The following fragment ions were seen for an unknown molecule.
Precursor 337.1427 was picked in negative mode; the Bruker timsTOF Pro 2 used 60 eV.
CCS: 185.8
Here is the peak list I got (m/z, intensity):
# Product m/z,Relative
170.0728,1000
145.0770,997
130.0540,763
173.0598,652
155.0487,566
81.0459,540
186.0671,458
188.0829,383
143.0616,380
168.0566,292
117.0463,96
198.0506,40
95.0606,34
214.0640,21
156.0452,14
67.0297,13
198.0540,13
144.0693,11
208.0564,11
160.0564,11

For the [M-H]- case the neutral comes to 337.1427 + 1.0073 = 338.1500 Da.
55 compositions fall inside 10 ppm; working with C17H18N6O2 (+2.5 ppm; RDBE 12).
Interpretation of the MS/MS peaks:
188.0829 C10H10N3O-, loss of C7H7N3O
186.0671 C10H8N3O-, loss of C7H9N3O
170.0728 C10H8N3-, loss of C7H9N3O2
168.0566 C10H6N3-, loss of C7H11N3O2
117.0463 C7H5N2-, loss of C10H12N4O2
95.0606 C5H7N2-, loss of C12H10N4O2
81.0459 C4H5N2-, loss of C13H12N4O2
Portions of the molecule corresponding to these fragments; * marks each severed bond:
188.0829 *c1cnn(-c2ccc(C(N)=O)cc2*)c1
186.0671 *c1cnn(-c2ccc(C(N)=O)cc2*)c1
170.0728 *Nc1cc(*)ccc1-n1cc(C)cn1
168.0566 *Nc1cc(*)ccc1-n1cc(C)cn1
What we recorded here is N-[5-carbamoyl-2-(4-methyl-1H-pyrazol-1-yl)phenyl]-1-ethyl-1H-pyrazole-4-carboxamide, with formula C17H18N6O2 and SMILES c1c(C(=O)Nc2cc(C(N)=O)ccc2-n2cc(C)cn2)cnn1CC.
